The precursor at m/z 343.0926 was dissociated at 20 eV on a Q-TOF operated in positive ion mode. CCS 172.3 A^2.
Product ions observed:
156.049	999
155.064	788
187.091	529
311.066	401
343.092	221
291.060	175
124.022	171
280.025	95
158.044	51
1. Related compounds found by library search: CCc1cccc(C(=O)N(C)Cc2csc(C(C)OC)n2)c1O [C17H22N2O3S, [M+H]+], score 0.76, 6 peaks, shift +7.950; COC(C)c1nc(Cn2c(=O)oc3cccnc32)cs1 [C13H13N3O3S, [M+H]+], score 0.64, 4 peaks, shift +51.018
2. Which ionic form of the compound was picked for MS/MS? [M+H]+
3. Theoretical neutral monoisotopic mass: 342.0850
4. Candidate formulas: C15H16F2N2O3S (+1.0 ppm), C17H17ClF2O3 (+5.5 ppm), C13H10N8O4 (+8.3 ppm); 105 CHNOPSFCl formulas within 10 ppm
5. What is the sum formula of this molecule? C15H16F2N2O3S
6. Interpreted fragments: 311.066 C14H13F2N2O2S+, 291.060 C14H12FN2O2S+, 280.025 C13H8F2NO2S+, 155.064 C7H11N2S+, 124.022 C6H6NS+
7. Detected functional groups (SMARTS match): amide; phenol; methoxy; benzene ring; thiazole; aryl fluoride
8. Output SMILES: COC(C)c1nc(CN(C)C(=O)c2c(O)cc(F)cc2F)cs1
